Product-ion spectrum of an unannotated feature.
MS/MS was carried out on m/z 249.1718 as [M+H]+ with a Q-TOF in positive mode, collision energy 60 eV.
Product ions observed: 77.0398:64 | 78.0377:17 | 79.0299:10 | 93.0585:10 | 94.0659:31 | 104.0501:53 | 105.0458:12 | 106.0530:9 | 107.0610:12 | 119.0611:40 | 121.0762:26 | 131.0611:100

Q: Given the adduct [M+H]+, what is the neutral mass? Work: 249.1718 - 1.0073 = 248.1645 Da.
Candidate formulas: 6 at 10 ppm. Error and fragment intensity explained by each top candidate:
C10H21FN4O2 -1.3 ppm, 19%
C13H20N4O +3.3 ppm, 96%
C11H25N2O2P -3.4 ppm, 3%
C13H28S2 +5.2 ppm, 0%
Top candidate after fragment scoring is C13H20N4O at +3.3 ppm with RDBE 6.
What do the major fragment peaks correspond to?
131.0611 C8H7N2+, loss of C5H14N2O
121.0762 C7H9N2+, loss of C6H12N2O
119.0611 C7H7N2+, loss of C6H14N2O
104.0501 C7H6N+, loss of C6H15N3O
94.0659 C6H8N+, loss of C7H13N3O
Fragment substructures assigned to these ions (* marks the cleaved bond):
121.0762 *c1cncnc1C(C)C
119.0611 *c1cncnc1C(C)C
Annotated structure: N-methyl-4-(propan-2-yl)-N-(pyrrolidin-3-yl)pyrimidine-5-carboxamide (C13H20N4O), CC(C)c1ncncc1C(=O)N(C)C1CCNC1
